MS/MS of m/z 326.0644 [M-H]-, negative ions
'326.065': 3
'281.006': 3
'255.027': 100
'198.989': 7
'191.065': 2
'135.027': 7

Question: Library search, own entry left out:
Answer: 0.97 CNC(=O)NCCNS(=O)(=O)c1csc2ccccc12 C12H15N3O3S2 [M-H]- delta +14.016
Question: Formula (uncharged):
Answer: C13H17N3O3S2
Question: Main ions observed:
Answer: 255.027 C10H11N2O2S2-; 198.989 C8H7O2S2-; 135.027 C8H7S-
Question: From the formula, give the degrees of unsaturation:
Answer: 7
Question: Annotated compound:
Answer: 1-[2-(1-benzothiophene-3-sulfonamido)ethyl]-3-ethylurea
Question: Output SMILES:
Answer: CCNC(=O)NCCNS(=O)(=O)c1csc2ccccc12
Question: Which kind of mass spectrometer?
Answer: Bruker timsTOF Pro 2
Question: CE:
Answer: 20 eV
Question: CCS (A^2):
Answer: 172.4
